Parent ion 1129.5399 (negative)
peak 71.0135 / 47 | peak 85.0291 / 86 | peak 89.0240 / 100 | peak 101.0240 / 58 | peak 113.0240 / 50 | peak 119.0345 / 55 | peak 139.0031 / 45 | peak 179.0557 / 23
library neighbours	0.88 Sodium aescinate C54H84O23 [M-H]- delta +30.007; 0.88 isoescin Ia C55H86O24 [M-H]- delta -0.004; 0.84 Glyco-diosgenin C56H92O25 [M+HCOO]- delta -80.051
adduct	[M-H]-
neutral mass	1130.5509
formula	C55H86O24
np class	Terpenoids / Triterpenoids
smiles	CC=C(C)C(=O)OC1C(OC(C)=O)C2(CO)C(O)CC3(C)C(=CCC4C5(C)CCC(OC6OC(C(=O)O)C(OC7OC(CO)C(O)C(O)C7O)C(O)C6OC6OC(CO)C(O)C(O)C6O)C(C)(CO)C5CCC43C)C2CC1(C)C
name	Escin
main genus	Aesculus
instrument	Orbitrap ID-X
collision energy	NCE 20/30/60 merged
